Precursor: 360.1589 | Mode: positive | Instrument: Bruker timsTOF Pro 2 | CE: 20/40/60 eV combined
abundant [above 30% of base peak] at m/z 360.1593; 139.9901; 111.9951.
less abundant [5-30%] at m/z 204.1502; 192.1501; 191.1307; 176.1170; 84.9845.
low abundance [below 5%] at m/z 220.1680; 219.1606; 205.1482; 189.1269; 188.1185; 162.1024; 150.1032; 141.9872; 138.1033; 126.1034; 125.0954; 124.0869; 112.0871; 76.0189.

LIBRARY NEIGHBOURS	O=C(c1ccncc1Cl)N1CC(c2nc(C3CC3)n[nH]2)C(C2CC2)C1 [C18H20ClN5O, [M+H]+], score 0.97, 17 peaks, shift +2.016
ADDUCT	[M+H]+
CANDIDATE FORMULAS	C18H22ClN5O (+0.9 ppm), C12H26FN3O6S (-2.8 ppm), C12H24ClF2N5O3 (-5.4 ppm), C13H22FN7O2S (-6.5 ppm); 67 CHNOPSFCl formulas within 10 ppm
FORMULA	C18H22ClN5O
SMILES	CC(C)c1n[nH]c(C2CN(C(=O)c3ccncc3Cl)CC2C2CC2)n1
NAME	3-chloro-4-[(3R,4R)-3-cyclopropyl-4-[3-(propan-2-yl)-1H-1,2,4-triazol-5-yl]pyrrolidine-1-carbonyl]pyridine
